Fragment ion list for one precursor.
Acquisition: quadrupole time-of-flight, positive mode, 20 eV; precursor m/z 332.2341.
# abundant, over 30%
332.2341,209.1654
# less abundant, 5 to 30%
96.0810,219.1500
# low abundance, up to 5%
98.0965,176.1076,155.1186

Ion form [M+H]+; neutral M computed as 332.2341 - 1.0073 = 331.2268.
How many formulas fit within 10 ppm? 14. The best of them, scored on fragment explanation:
C16H30FN3O3 -0.9 ppm, 87%
C19H29N3O2 +2.6 ppm, 100%
C12H26FN9O +7.2 ppm, 96%
Top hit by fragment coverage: C19H29N3O2 [+2.6 ppm, RDBE 7]
Major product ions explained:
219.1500 C13H19N2O+, loss of C6H11NO
209.1654 C12H21N2O+, loss of C7H9NO
176.1076 C11H14NO+, loss of C8H16N2O
98.0965 C6H12N+, loss of C13H18N2O2
96.0810 C6H10N+, loss of C13H20N2O2
Give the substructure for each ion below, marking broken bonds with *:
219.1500 *CN1CCC(Nc2ccccc2OC)CC1
209.1654 *C1CCN(CC(=O)N2CCCCC2)CC1
98.0965 *CN1CCC(*)CC1
96.0810 *CN1CCC(*)CC1
The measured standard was 2-{4-[(2-methoxyphenyl)amino]piperidin-1-yl}-1-(piperidin-1-yl)ethan-1-one (C19H29N3O2), SMILES C1CN(CC(=O)N2CCCCC2)CCC1Nc1ccccc1OC.
